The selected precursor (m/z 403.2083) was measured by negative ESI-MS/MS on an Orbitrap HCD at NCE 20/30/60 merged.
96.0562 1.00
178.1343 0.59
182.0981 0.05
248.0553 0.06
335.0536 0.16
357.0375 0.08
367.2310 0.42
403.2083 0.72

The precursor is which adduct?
[M+Cl]-
What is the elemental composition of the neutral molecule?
C19H30F2N4O
Structural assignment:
Cc1cn(C2CCCCC2)nc1NC(=O)NC(C)C1CCC(F)(F)CC1
